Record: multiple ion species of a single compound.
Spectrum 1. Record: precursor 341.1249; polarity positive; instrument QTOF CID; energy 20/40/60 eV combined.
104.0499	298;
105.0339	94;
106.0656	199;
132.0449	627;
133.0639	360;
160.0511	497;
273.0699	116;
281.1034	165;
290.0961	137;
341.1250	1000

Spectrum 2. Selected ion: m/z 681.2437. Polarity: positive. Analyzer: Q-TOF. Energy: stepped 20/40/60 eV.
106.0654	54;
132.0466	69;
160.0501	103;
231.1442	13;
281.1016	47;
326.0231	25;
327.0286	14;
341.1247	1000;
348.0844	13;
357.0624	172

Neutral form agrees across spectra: 340.1176 from 341.1249 as [M+H]+, 340.1182 from 681.2437 as [2M+H]+.
1. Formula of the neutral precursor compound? C17H16N4O4
2. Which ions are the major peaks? from the [M+H]+ precursor, 281.1034 C15H13N4O2+; 160.0511 C8H6N3O+; 132.0449 C8H6NO+; 106.0656 C7H8N+; 104.0499 C7H6N+
3. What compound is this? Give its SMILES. COC(=O)COc1ccc(NC(=O)c2ccc3c(c2)nnn3C)cc1
